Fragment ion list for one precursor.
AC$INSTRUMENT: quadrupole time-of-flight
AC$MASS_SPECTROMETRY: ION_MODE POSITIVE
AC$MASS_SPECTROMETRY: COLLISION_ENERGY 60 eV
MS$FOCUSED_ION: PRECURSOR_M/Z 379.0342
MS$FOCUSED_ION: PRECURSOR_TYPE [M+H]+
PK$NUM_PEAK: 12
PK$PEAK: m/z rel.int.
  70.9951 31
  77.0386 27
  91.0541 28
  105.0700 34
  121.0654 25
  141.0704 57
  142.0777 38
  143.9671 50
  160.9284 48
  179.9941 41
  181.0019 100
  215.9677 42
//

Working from [M+H]+: M = 379.0342 - 1.0073 = 378.0269 Da.
At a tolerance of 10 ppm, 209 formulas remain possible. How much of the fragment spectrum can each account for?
C13H16FN2O4PS2 -1.0 ppm, 92%
C8H17ClFN6O2PS2 +1.2 ppm, 92%
C14H16ClFN2O3S2 -1.5 ppm, 92%
C17H15ClN2O2S2 +1.5 ppm, 100%
The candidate C17H15ClN2O2S2 wins on explained fragment intensity; error +1.5 ppm, RDBE 11.
Main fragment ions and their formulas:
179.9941 C8H6NS2+, loss of C9H10ClNO2
121.0654 C8H9O+, loss of C9H7ClN2OS2
105.0700 C8H9+, loss of C9H7ClN2O2S2
91.0541 C7H7+, loss of C10H9ClN2O2S2; benzyl/tropylium
77.0386 C6H5+, loss of C11H11ClN2O2S2; phenyl
Bond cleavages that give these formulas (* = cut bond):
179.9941 *c1ccc(-c2nc(C)c(*)s2)s1
121.0654 *Cc1cccc(CO)c1
105.0700 *Cc1cccc(C*)c1
77.0386 *c1cccc(*)c1
Taken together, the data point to 2-(5-chlorothiophen-2-yl)-N-{[3-(hydroxymethyl)phenyl]methyl}-4-methyl-1,3-thiazole-5-carboxamide (C17H15ClN2O2S2; Cc1nc(-c2ccc(Cl)s2)sc1C(=O)NCc1cccc(CO)c1).
